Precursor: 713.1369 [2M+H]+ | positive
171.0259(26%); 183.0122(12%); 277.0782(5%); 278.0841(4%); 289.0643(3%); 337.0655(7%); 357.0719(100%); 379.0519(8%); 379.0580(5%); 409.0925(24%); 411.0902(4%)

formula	C15H14F2N2O4S
precursor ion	C30H29F4N4O8S2+
fragments	277.0782 C14H11F2N2O2+
smiles	CS(=O)(=O)Nc1ccc(NC(=O)c2cccc(OC(F)F)c2)cc1
instrument	Bruker timsTOF Pro 2
collision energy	20/40/60 eV combined
ccs	247.2
